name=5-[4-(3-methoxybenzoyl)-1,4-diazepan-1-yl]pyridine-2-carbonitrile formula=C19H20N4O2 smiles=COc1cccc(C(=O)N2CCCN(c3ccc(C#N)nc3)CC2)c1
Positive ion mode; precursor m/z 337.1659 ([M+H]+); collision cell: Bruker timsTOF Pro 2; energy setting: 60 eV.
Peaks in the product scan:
```text
77.039/100.0 C6H5+
79.055/9.9 C6H7+
92.026/48.3
107.050/71.0 C7H7O+
132.057/4.2 C7H6N3+
135.045/33.4 C8H7O2+
```
